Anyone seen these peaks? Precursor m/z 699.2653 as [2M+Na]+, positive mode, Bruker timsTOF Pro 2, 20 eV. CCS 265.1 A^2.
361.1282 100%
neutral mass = 338.1379
formula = C18H18N4O3
